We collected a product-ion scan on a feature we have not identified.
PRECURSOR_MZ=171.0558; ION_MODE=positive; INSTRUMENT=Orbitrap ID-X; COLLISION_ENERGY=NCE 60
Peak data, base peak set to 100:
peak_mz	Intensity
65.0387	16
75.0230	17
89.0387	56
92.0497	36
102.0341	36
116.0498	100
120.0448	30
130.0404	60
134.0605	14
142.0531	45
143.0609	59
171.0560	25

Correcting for [M+H-H2O]+, the parent compound comes out at 171.0558 + 17.0033 = 188.0591 Da.
Accurate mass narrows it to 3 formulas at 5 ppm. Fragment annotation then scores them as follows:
C10H8N2O2 +2.7 ppm, 84%
C7H9FN2O3 -3.4 ppm, 33%
On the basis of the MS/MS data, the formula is C10H8N2O2 (+2.7 ppm; 8 rings and double bonds).
Can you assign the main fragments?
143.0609 C9H7N2+, loss of carbon monoxide (CO)
142.0531 C9H6N2+, loss of CHO
89.0387 C7H5+, loss of C3H2N2O
75.0230 C6H3+, loss of C4H4N2O
Putative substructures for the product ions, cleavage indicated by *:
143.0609 *c1ccccc1-c1ncc[nH]1
142.0531 *c1ccccc1-c1ncc[nH]1
75.0230 *c1ccccc1*
The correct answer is 2-(1H-imidazol-2-yl)benzoic acid, C10H8N2O2, SMILES O=C(O)c1ccccc1-c1ncc[nH]1.
